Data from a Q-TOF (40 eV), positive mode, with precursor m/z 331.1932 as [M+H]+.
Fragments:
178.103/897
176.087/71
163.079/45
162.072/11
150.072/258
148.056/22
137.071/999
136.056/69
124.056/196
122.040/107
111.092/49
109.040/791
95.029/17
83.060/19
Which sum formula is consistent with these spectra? C18H23FN4O. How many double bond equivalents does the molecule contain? 9. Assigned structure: c1(C(=O)NC2CCN(c3cccc(F)c3)CC2)cc(C)nn1CC.
